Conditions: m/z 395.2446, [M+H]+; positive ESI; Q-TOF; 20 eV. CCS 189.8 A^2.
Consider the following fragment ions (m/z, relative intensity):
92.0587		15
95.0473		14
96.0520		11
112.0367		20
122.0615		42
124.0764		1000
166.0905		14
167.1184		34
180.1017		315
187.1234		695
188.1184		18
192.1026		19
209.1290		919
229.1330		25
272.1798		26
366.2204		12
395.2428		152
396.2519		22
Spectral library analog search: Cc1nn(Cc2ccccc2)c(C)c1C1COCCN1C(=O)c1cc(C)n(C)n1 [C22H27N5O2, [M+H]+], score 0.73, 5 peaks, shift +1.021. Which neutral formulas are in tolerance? C23H30N4O2 (+1.1 ppm), C22H35ClN2O2 (-3.5 ppm), C20H36F2O3S (+5.1 ppm); 44 CHNOPSFCl formulas within 10 ppm. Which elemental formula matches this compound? C23H30N4O2. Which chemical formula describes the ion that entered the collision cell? C23H31N4O2+. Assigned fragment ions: 209.1290 C11H17N2O2+, 187.1234 C12H15N2+, 180.1017 C10H14NO2+, 124.0764 C7H10NO+, 122.0615 C7H8NO+. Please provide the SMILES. Cc1nn(Cc2ccccc2)c(C)c1C1COCCN1C(=O)C=C1CCNCC1.
